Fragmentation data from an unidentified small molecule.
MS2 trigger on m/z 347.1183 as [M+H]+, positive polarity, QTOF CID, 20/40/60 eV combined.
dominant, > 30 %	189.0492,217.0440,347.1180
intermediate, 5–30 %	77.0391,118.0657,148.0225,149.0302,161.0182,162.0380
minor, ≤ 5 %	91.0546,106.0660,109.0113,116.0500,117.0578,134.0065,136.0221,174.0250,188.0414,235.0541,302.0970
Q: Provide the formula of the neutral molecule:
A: C16H18N4O3S
Q: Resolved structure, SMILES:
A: CN(c1ccccc1)c1nc(C(=O)N2CCOC(C(N)=O)C2)cs1
Q: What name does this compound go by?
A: 4-{2-[methyl(phenyl)amino]-1,3-thiazole-4-carbonyl}morpholine-2-carboxamide
